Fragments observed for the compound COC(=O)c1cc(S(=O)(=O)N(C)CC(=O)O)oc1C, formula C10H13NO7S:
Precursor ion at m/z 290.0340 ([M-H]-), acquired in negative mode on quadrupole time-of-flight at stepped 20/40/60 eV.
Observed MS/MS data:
ABUNDANT [> 30 %]: 139.040 [C7H7O3-] 203.002 [C7H7O5S-]
LESS ABUNDANT [5–30 %]: 65.002 232.030 [C8H10NO5S-] 290.035 [C10H12NO7S-]
LOW ABUNDANCE [≤ 5 %]: 88.040 [C3H6NO2-] 107.014 [C6H3O2-]
